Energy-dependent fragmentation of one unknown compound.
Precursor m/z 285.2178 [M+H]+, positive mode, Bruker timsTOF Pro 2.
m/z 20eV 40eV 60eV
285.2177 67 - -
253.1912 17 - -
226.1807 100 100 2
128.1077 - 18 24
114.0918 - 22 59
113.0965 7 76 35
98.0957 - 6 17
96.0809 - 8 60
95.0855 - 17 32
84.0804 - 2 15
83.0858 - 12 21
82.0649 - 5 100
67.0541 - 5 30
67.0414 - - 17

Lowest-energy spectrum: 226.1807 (C13H24NO2+) on top. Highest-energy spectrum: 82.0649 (C5H8N+) on top.
1. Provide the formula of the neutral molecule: C15H28N2O3
2. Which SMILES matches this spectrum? CNC(=O)C1(COC)CCCN1CCC1CCOCC1
3. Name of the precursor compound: 2-(methoxymethyl)-N-methyl-1-[2-(oxan-4-yl)ethyl]pyrrolidine-2-carboxamide
